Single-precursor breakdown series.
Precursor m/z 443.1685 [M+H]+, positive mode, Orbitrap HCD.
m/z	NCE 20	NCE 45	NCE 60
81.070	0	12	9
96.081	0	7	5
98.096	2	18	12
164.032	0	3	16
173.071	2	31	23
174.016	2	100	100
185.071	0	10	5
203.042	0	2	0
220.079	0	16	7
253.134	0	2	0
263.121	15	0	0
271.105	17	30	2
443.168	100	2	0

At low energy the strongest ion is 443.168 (C23H22F3N4O2+), but at high energy 174.016 (C7H3F3NO+) outgrows it.
Q: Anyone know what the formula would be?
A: C23H21F3N4O2
Q: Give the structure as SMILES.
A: O=C(c1ccc(C(F)(F)F)nc1)N1CCC(Cn2nc(-c3ccccc3)ccc2=O)CC1
